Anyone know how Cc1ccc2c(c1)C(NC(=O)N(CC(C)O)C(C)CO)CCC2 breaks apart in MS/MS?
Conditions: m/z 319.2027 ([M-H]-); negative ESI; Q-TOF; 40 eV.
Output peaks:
68.051(2), 82.066(18), 86.061(3),
98.061(2), 100.040(4), 105.071(23),
114.092(8), 116.071(8), 130.087(100),
132.103(65), 158.098(3), 186.092(3)
